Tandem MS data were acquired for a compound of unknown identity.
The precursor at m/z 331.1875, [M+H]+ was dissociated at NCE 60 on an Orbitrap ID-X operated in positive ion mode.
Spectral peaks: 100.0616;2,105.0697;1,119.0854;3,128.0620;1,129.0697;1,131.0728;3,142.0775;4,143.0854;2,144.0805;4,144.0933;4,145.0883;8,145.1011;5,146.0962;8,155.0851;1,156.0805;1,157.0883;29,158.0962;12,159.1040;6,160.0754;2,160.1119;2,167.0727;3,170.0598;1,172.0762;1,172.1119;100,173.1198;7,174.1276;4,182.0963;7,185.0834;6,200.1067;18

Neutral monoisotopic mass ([M+H]+): 331.1875 - 1.0073 = 330.1802 Da
Within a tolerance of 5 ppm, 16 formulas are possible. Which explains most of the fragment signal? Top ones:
C16H22N6O2 -0.6 ppm, 99%
C11H22F4N6O +3.3 ppm, 54%
C11H25F3N6S -3.4 ppm, 54%
C13H23FN6O3 -4.1 ppm, 39%
Selected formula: C16H22N6O2 (error -0.6 ppm, RDBE 9).
Candidate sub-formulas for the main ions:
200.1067 C13H14NO+, loss of C3H9N5O
173.1198 C12H15N+, loss of C4H8N5O2
172.1119 C12H14N+, loss of C4H9N5O2
158.0962 C11H12N+, loss of C5H11N5O2
157.0883 C11H11N+, loss of C5H12N5O2
146.0962 C10H12N+, loss of C6H11N5O2
145.0883 C10H11N+, loss of C6H12N5O2
Which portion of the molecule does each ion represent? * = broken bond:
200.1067 *C(=O)N1CCCC(*)c2cc(C)cc(C)c21
173.1198 *C1CCCN(*)c2c(C)cc(C)cc21
172.1119 *C1CCCN(*)c2c(C)cc(C)cc21
Candidate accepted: COC(=O)N1CCCC(Nc2nnn(C)n2)c2cc(C)cc(C)c21, C16H22N6O2.
